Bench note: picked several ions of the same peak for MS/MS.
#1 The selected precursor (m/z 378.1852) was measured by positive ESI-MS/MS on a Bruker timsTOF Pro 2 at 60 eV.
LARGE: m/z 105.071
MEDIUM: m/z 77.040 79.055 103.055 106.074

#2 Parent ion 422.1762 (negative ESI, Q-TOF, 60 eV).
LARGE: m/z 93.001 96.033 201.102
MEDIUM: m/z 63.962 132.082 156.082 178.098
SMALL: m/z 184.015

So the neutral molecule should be 377.1779 from 378.1852 as [M+H]+, 377.1780 from 422.1762 as [M+HCOO]-.
FORMULA	C19H27N3O3S
FRAGMENTS	from the [M+H]+ precursor, 105.071 C8H9+, 103.055 C8H7+, 79.055 C6H7+, 77.040 C6H5+
SMILES	CCS(=O)(=O)N1CCC(NC(=O)N(CC#C)Cc2ccc(C)cc2)CC1
